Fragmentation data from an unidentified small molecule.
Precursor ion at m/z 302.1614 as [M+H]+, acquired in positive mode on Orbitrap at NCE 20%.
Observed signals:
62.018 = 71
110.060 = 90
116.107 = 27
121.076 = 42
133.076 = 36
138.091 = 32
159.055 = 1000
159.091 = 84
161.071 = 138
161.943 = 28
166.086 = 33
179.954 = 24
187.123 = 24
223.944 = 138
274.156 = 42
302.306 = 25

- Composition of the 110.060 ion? C6H8NO+
- Precursor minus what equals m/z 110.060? C9H12N4O
- Neutral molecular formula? C15H19N5O2
- Resolved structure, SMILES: C1(C)CCOCCN1C(=O)c1cn(Cc2ccccn2)nn1
